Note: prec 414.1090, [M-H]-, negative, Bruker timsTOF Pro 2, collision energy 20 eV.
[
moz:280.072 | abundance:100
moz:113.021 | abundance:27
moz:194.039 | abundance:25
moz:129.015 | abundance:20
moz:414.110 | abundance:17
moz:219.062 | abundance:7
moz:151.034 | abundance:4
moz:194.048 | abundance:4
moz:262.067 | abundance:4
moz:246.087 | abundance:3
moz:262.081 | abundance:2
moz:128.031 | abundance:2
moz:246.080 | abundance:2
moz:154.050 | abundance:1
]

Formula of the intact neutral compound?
C21H19F2N3O2S
Structure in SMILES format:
Nc1nc2c(s1)CC(NC(=O)C(Oc1ccc(F)c(F)c1)c1ccccc1)CC2
